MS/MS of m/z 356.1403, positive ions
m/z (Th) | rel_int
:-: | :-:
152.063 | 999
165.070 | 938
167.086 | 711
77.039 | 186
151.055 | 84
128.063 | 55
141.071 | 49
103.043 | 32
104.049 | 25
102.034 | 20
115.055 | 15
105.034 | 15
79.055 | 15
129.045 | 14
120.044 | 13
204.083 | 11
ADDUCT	[M+H]+
NEUTRAL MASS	355.1321
CANDIDATE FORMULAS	C22H17N3O2 (+2.7 ppm), C8H21ClF3N7O3 (-4.6 ppm), C17H23FNO4P (-5.2 ppm), C13H20F3N3O5 (-7.0 ppm); 73 CHNOPSFCl formulas within 10 ppm
FORMULA	C22H17N3O2
NAME	2,2-diphenyl-N-(4-phenyl-1,2,5-oxadiazol-3-yl)acetamide
SMILES	O=C(Nc1nonc1-c1ccccc1)C(c1ccccc1)c1ccccc1
INSTRUMENT	Bruker timsTOF Pro 2
COLLISION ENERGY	60 eV
CCS	180.2
